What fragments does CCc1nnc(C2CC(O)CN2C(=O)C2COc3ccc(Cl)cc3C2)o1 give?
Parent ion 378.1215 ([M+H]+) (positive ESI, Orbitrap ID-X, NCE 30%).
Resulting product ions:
strong (>30%): 86.0598 [C4H8NO+]
medium (5-30%): 68.0492 [C4H6N+] 99.0550 [C4H7N2O+] 167.0258 [C9H8ClO+] 184.1081 [C8H14N3O2+]
